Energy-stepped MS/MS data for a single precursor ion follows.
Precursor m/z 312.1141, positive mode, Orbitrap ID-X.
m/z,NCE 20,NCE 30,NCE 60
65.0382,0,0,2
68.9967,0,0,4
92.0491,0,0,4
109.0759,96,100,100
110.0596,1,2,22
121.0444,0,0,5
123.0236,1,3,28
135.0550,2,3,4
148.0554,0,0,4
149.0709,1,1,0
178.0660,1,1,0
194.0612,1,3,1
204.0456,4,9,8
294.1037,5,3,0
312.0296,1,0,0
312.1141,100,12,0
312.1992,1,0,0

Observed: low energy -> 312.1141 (C17H15FN3O2+) base peak; high energy -> 109.0759 (C6H9N2+) base peak.
ADDUCT	[M+H]+
FORMULA	C17H14FN3O2
SMILES	Cc1cccnc1NC(=O)Cc1cc(-c2ccccc2F)on1
